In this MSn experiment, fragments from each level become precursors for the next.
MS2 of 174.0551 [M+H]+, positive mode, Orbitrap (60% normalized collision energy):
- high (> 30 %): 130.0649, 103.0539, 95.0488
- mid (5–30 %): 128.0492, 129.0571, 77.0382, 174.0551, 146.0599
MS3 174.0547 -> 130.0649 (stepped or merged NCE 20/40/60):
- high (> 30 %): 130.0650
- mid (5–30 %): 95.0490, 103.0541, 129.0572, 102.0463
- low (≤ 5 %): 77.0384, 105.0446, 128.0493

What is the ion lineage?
C10H8NO2+ -(CO2)-> C9H8N+
Formula: C10H7NO2
Smiles: O=C(O)c1cccc2ncccc12
Name: Quinoline-5-carboxylic acid
